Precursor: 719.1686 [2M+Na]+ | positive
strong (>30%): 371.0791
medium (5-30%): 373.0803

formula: C15H16N4O4S
instrument: Bruker timsTOF Pro 2
collision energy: stepped 20/40/60 eV
ccs: 263.9
